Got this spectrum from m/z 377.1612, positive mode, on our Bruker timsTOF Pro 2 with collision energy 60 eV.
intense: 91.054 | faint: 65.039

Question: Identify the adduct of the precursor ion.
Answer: [M+H]+
Question: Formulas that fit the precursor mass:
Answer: C21H20N4O3 (+1.0 ppm), C11H21FN10O2S (-3.8 ppm), C15H31Cl2FN2OS (+5.6 ppm); 102 CHNOPSFCl formulas within 10 ppm
Question: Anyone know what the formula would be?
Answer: C21H20N4O3
Question: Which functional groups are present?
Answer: amide; benzene ring; pyrazole
Question: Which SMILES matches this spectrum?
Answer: CC(C)c1c(C(=O)Nc2ccc3oc(=O)[nH]c3c2)cnn1Cc1ccccc1
